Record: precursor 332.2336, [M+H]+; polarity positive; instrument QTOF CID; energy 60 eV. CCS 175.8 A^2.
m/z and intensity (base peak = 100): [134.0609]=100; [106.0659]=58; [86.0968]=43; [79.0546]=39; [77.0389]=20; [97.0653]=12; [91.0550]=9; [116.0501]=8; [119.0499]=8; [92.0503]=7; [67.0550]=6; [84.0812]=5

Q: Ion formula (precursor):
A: C19H30N3O2+
Q: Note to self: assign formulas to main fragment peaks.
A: 134.0609 C8H8NO+; 106.0659 C7H8N+; 86.0968 C5H12N+
Q: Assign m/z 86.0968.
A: C5H12N+
Q: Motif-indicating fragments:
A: 91.0550 = benzyl/tropylium, 84.0812 = tetrahydropyridinium (piperidine type), 77.0389 = phenyl
Q: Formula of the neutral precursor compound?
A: C19H29N3O2
Q: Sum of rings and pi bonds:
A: 7
Q: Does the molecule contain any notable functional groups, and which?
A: amide; secondary amine; tertiary amine; benzene ring; piperidine
Q: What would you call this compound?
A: 3-[({[4-(piperidin-1-yl)oxan-4-yl]methyl}amino)methyl]benzamide
Q: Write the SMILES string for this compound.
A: NC(=O)c1cccc(CNCC2(N3CCCCC3)CCOCC2)c1
